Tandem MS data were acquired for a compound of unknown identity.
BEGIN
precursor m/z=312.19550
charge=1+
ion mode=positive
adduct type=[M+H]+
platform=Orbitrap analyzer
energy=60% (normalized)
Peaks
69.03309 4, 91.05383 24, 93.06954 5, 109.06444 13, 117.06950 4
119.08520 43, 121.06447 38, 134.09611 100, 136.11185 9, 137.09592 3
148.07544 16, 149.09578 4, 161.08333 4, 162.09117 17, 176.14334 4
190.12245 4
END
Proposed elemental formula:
C20H25NO2
Identify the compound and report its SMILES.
CCC(Oc1cccc(C)c1)C(=O)Nc1c(C)cc(C)cc1C
